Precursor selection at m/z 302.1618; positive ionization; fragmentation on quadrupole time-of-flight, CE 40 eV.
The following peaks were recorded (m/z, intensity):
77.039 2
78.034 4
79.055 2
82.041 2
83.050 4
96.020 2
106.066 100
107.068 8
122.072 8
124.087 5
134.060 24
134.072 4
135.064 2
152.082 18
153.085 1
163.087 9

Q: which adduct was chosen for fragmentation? [M+H]+
Best-matching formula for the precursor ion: C15H20N5O2+
The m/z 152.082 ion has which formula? C7H10N3O+
What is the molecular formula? C15H19N5O2
SMILES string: c1ccnc(C(=O)NCC2CCOC2c2ncn[nH]2)c1CC
Proper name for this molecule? 3-ethyl-N-{[(2S,3S)-2-(1H-1,2,4-triazol-5-yl)oxolan-3-yl]methyl}pyridine-2-carboxamide
